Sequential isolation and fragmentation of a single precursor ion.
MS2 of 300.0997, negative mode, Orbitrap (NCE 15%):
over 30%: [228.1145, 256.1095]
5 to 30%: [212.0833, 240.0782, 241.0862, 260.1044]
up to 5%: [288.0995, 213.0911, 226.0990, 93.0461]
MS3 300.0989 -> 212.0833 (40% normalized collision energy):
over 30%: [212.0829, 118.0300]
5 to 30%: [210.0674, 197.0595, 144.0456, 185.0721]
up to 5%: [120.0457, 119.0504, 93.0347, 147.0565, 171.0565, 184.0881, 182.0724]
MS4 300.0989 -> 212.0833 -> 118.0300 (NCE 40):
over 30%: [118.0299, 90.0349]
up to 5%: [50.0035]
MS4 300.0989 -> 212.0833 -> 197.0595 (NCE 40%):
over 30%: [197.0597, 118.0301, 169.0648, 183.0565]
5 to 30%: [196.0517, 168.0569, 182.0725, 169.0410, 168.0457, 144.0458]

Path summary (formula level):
C15H14N3O4- -(C3H4O3)-> C12H10N3O- -(C5H6N2)-> C7H4NO-
C15H14N3O4- -(C3H4O3)-> C12H10N3O- -(CH3)-> C11H7N3O-
How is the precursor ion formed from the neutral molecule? [M-H]-
Suggest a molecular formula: C15H15N3O4
Assigned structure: COc1ccc(C(NC(=O)c2cc(C)ncn2)C(=O)O)cc1
